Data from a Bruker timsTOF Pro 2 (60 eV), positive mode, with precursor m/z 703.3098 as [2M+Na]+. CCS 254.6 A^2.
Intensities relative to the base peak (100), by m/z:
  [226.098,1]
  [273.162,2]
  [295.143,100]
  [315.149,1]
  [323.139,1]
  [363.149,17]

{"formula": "C17H22F2N2O3", "smiles": "O=C(NCC1Cc2ccccc2CO1)NC1CCC(OC(F)F)C1"}
